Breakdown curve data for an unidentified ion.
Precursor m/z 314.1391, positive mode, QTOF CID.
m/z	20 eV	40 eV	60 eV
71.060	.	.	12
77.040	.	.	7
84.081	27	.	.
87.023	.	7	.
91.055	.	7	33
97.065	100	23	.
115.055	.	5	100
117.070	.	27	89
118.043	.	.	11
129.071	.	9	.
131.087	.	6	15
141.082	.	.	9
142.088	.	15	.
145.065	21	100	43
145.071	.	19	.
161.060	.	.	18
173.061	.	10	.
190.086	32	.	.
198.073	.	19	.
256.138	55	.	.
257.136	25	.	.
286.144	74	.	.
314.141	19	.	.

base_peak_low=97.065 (C6H9O+); base_peak_high=115.055 (C9H7+)
1. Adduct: [M+H-NH3]+
2. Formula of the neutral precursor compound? C18H22N2O4
3. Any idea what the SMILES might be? CC(C(=O)NCC1(C(N)=O)CCOCC1)c1cc2ccccc2o1
4. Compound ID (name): 4-{[2-(1-benzofuran-2-yl)propanamido]methyl}oxane-4-carboxamide
